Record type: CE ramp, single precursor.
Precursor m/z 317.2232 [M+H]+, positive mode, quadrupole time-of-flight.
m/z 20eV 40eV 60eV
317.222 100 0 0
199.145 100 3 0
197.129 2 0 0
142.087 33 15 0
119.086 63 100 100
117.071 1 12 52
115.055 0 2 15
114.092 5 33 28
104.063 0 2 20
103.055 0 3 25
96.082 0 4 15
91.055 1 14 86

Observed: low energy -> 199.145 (C10H19N2O2+) base peak; high energy -> 119.086 (C9H11+) base peak.
fragments: 199.145 C10H19N2O2+, 142.087 C7H12NO2+, 119.086 C9H11+, 117.071 C9H9+, 115.055 C9H7+, 114.092 C6H12NO+, 104.063 C8H8+, 103.055 C8H7+
formula: C19H28N2O2
smiles: c1ccc(C(C)N2CCC(C(O)C(=O)NC3CC3)CC2)c(C)c1
